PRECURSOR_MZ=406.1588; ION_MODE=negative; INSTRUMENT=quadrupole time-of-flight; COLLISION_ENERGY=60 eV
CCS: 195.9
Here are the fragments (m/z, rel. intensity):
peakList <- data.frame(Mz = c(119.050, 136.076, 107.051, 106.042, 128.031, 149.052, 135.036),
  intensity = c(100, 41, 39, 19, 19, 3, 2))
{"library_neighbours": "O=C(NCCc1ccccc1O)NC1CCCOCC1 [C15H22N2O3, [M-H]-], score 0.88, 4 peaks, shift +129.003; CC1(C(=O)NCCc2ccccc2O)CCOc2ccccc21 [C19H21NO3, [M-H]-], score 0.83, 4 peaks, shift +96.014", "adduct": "[M+HCOO]-", "formula": "C19H21F2N3O2", "rdbe": "10", "smiles": "O=C(NCCc1cccc(O)c1)NC1CCN(c2c(F)cccc2F)C1"}
